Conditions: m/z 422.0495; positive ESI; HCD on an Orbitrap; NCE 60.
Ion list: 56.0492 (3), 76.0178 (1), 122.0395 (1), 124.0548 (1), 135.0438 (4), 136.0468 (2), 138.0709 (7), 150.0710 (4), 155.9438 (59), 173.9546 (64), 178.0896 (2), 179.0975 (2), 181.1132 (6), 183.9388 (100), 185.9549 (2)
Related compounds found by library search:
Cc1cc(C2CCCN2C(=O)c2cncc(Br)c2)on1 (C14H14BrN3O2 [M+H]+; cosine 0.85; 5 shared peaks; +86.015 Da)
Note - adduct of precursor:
[M+H]+
Deduce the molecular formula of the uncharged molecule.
C18H17BrFN3O3
Which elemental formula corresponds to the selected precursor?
C18H18BrFN3O3+
Which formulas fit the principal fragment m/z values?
183.9388 C6H3BrNO+, 173.9546 C5H5BrNO+, 155.9438 C5H3BrN+
Q: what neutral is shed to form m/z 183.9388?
C12H15FN2O2
Give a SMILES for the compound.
O=C(OCC(=O)N1CCN(c2ccc(F)cc2)CC1)c1cncc(Br)c1
